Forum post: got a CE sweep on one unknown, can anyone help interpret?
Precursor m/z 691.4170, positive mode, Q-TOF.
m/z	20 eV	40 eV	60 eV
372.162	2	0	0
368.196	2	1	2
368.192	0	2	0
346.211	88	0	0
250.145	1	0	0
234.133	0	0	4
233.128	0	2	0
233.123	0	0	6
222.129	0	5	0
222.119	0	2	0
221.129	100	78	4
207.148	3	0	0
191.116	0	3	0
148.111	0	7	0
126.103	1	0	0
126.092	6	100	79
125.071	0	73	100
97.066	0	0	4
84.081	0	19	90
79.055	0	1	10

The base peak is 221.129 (C12H17N2O2+) when the collision energy is low and 125.071 (C6H9N2O+) when it is high.
Precursor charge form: [2M+H]+. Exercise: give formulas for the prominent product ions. 346.211 C19H28N3O3+; 221.129 C12H17N2O2+; 126.092 C7H12NO+; 125.071 C6H9N2O+; 84.081 C5H10N+. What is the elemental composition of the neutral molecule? C19H27N3O3. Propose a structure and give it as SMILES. CC(=O)N1CCCCC1c1ccc(C(=O)NC2C=CC(CO)C2)n1C.
